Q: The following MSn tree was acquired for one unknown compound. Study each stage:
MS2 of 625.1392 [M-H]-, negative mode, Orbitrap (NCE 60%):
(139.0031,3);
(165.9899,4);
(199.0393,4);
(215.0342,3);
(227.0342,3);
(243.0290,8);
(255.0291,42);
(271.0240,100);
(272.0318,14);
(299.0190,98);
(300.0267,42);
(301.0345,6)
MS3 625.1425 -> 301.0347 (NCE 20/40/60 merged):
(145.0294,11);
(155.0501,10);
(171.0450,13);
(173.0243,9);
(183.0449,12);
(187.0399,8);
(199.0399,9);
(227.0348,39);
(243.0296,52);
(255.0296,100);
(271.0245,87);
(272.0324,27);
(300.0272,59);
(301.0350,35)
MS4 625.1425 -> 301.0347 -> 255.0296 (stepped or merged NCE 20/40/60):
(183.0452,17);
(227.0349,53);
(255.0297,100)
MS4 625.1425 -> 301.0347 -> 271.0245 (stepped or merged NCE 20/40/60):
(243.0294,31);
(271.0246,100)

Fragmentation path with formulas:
C27H29O17- -(C12H20O10)-> C15H9O7- -(CH2O2)-> C14H7O5-
C27H29O17- -(C12H20O10)-> C15H9O7- -(CH2O)-> C14H7O6-
FORMULA: C27H30O17
CLASS: Flavonoids
SMILES: O=c1c(OC2OC(CO)C(O)C(O)C2O)c(-c2ccc(O)cc2)oc2c(OC3OC(CO)C(O)C(O)C3O)c(O)cc(O)c12
NAME: Linocinamarin
REPORTED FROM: Rhodiola rosea
